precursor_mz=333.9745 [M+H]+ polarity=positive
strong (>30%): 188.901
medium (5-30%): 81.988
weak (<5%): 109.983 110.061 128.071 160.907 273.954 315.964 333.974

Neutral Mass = 332.9670
Formula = C11H12BrNO4S
Fragments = 315.964 C11H11BrNO3S+, 273.954 C9H9BrNO2S+, 188.901 C5H2BrOS+, 160.907 C4H2BrS+, 81.988 C4H2S+
Neutral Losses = H2O (water) to 315.964; C2H4O2 (acetic acid) to 273.954
Name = 2-[4-(3-bromothiophene-2-carbonyl)morpholin-2-yl]acetic acid
Smiles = O=C(O)CC1CN(C(=O)c2sccc2Br)CCO1
Instrument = Bruker timsTOF Pro 2
Collision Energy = 20/40/60 eV combined
Ccs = 157.4
